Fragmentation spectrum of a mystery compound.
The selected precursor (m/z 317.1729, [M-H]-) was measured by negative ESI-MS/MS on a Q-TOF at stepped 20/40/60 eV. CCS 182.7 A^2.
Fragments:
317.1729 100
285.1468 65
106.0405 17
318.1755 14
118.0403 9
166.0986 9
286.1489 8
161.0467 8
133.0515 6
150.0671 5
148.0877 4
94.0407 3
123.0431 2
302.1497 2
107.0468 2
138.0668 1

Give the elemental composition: C15H22N6O2. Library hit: 5-[(2S,4R)-4-methoxy-1-[1-methyl-3-(propan-2-yl)-1H-pyrazole-5-carbonyl]pyrrolidin-2-yl]-1H-1,2,4-triazole. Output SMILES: COC1CC(c2ncn[nH]2)N(C(=O)c2cc(C(C)C)nn2C)C1.
